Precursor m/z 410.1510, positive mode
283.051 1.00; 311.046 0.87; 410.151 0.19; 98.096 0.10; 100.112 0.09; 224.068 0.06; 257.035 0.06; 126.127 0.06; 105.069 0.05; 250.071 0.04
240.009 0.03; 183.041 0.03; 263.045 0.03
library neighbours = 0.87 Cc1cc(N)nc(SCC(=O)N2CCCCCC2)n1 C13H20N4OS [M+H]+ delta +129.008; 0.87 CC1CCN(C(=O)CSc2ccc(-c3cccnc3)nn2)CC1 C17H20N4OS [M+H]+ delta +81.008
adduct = [M+H]+
candidate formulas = C20H22F3N3OS (+0.4 ppm), C17H21ClFN7O2 (+1.9 ppm), C12H29FN3O7PS (-2.6 ppm), C13H19F4N9S (+4.2 ppm), C20H20ClN7O (+4.7 ppm); 78 CHNOPSFCl formulas within 5 ppm
formula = C20H22F3N3OS
fragments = 311.046 C14H10F3N2OS+; 283.051 C13H10F3N2S+; 98.096 C6H12N+
smiles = CC1CCCN(C(=O)C(C)Sc2nc(-c3ccccc3)cc(C(F)(F)F)n2)C1
instrument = Orbitrap ID-X
collision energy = stepped or merged NCE 20/30/60
